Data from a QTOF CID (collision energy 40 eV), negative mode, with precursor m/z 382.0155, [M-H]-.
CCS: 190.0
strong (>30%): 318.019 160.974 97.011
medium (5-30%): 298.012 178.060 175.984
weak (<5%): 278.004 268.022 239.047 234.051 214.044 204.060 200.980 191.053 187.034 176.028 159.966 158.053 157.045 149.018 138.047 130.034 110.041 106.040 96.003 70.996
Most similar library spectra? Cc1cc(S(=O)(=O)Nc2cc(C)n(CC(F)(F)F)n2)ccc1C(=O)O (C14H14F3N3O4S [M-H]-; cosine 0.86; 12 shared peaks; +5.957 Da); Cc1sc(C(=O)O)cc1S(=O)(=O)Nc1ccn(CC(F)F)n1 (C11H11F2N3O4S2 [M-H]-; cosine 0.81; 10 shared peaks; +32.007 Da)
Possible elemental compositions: C12H12F3N3O4S2 (+1.7 ppm), C12H16Cl2FN5S2 (+5.1 ppm), C14H6F4N5O2P (+8.5 ppm); 179 CHNOPSFCl formulas within 10 ppm
What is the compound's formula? C12H12F3N3O4S2
Annotate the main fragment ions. 318.019 C11H10F2N3O2S2-; 298.012 C11H9FN3O2S2-; 178.060 C6H7F3N3-; 175.984 C5H6NO2S2-; 160.974 C5H5O2S2-
What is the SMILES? Cc1cc(S(=O)(=O)Nc2cc(C)n(CC(F)(F)F)n2)sc1C(=O)O
